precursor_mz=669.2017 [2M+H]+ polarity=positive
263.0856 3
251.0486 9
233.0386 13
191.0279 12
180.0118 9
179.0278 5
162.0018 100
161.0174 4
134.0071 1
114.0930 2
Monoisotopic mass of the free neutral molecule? 334.0987. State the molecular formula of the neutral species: C16H18N2O4S. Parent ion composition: C32H37N4O8S2+. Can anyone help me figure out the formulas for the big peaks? 251.0486 C11H11N2O3S+, 191.0279 C9H7N2OS+, 179.0278 C8H7N2OS+, 162.0018 C8H4NOS+, 161.0174 C8H5N2S+. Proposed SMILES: O=C(O)CCN(C(=O)c1cccc2scnc12)C1CCOCC1. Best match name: 3-[1-(1,3-benzothiazol-4-yl)-N-(oxan-4-yl)formamido]propanoic acid. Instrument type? Bruker timsTOF Pro 2. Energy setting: 60 eV. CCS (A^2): 241.2.
